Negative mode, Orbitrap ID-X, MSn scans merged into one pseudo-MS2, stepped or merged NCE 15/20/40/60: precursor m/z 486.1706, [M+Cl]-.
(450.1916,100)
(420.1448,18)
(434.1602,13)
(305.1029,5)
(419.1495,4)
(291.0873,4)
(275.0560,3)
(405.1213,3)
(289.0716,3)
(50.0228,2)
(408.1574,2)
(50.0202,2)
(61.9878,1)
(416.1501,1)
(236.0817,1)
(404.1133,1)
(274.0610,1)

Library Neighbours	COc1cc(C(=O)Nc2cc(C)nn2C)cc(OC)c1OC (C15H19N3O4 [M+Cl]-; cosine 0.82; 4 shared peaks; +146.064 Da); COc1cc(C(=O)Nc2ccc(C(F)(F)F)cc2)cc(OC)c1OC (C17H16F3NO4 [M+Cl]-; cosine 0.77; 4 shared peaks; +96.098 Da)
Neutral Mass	451.2008
Formula	C27H25N5O2
Smiles	COc1ccc2c(Nc3cc(NC(=O)c4cccc(C(C)(C)C#N)c4)ccc3C)ncnc2c1
